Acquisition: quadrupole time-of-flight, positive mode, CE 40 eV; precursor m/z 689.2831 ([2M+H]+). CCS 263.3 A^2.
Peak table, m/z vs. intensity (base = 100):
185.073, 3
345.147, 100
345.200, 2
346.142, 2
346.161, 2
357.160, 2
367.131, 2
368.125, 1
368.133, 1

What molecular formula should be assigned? C19H16N6O
Precursor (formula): C38H33N12O2+
Major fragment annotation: 345.147 C19H17N6O+; 185.073 C11H9N2O+
Present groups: amide, benzene ring, pyrazole
Annotated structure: Cc1c(C(=O)Nc2cccc(-c3nnc[nH]3)c2)cnn1-c1ccccc1
